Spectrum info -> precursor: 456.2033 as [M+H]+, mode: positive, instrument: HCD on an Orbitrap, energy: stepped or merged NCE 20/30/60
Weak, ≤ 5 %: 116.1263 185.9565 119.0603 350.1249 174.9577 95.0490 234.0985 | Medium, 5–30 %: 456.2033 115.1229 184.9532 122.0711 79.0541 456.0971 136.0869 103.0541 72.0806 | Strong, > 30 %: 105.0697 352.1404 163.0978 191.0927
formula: C26H25N5O3
rdbe: 17
groups: ketone; benzene ring; imidazole; pyrimidine
smiles: Cc1c(C)n2c3c(=O)n(CC(=O)c4ccccc4)c(=O)n(C)c3nc2n1C(C)c1ccccc1
